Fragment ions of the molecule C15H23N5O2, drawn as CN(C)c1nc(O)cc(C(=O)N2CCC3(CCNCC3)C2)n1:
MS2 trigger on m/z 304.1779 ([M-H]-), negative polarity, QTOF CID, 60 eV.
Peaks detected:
above 30% of base peak: 95.0263,109.0392,137.0586,138.0662,218.0931,247.1206,261.1368,288.1463,304.1793
5-30%: 136.0508,207.0898,273.1336
Ion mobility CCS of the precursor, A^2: 181.6
